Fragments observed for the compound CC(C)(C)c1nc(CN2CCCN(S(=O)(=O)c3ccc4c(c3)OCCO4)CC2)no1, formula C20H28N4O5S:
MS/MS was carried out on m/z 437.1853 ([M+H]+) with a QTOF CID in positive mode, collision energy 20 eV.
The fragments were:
311.106   100%
437.186   79%
313.104   7%
Collision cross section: 207.8
